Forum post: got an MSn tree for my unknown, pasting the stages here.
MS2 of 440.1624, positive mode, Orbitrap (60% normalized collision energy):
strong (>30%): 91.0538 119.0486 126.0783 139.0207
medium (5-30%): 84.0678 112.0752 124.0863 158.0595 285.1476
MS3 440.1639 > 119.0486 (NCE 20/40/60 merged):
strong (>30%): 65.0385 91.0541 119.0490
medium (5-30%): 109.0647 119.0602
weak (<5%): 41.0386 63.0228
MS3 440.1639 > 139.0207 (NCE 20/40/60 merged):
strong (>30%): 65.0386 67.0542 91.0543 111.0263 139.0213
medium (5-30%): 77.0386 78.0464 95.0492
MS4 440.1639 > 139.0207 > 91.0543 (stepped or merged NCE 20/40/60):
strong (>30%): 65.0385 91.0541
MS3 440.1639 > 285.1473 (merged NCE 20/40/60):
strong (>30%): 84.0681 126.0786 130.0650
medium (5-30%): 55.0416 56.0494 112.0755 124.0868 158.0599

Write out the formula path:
C23H26N3O4S+ -(C16H19N3O3)-> C7H7OS+ -(OS)-> C7H7+
- Which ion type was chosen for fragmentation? [M+H]+
- Give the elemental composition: C23H25N3O4S
- In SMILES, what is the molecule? CC(=O)N1CCN(c2oc(-c3ccccc3C)nc2S(=O)(=O)c2ccc(C)cc2)CC1
